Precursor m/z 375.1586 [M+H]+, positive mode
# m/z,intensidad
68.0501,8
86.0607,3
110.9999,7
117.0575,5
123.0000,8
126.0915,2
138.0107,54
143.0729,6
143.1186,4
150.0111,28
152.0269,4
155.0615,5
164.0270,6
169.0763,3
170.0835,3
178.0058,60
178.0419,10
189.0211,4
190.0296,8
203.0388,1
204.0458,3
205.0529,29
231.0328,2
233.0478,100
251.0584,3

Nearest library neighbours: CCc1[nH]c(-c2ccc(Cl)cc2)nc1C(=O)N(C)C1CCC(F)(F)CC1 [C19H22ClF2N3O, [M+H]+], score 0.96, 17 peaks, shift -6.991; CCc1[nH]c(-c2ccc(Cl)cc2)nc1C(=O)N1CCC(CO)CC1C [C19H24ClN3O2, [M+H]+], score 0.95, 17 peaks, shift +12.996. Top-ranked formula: C19H23ClN4O2. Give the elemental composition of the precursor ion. C19H24ClN4O2+. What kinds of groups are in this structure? amide, tertiary amine, benzene ring, morpholine, pyrrolidine, imidazole, aryl chloride. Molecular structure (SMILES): O=C(c1nc(-c2ccc(Cl)cc2)[nH]c1CC)N1CC2OCCN(C)C2C1. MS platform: Bruker timsTOF Pro 2. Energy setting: 60 eV. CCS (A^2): 190.4.
